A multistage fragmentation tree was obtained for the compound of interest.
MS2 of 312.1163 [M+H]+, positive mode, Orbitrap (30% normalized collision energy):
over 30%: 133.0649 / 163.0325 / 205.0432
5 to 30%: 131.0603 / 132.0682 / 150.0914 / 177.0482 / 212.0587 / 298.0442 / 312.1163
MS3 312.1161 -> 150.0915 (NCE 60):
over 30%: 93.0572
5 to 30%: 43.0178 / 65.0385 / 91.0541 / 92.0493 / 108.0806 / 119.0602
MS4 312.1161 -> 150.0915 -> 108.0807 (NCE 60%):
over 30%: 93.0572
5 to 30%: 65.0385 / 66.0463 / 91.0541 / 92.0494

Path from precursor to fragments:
C17H18N3OS+ -(C8H6N2S)-> C9H12NO+ -(C2H2O)-> C7H10N+
formula	C17H17N3OS
smiles	Cc1ccc(NC(=O)CSCc2nc3ccccc3[nH]2)cc1
